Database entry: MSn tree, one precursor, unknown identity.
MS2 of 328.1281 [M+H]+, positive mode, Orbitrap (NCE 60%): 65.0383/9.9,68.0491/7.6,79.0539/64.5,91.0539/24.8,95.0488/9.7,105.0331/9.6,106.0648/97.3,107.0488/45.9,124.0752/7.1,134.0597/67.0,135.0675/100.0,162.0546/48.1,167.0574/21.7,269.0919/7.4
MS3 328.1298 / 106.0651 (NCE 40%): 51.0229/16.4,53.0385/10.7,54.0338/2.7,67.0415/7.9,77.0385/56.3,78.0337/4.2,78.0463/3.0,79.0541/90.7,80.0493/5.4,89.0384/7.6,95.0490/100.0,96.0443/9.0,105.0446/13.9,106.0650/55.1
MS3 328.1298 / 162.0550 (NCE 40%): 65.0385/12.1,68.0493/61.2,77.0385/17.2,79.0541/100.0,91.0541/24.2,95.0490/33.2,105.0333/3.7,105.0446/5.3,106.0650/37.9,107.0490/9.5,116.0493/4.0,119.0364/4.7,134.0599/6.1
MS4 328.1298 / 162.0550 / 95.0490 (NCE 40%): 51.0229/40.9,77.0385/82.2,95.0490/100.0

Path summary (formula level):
C17H18N3O4+, minus C10H10N2O4 gives C7H8N+
C17H18N3O4+, minus C8H10N2O2 gives C9H8NO2+, minus C3HNO gives C6H7O+
formula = C17H17N3O4
smiles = NC(=O)COc1ccc(NC(=O)c2cc(C3CC3)[nH]c(=O)c2)cc1
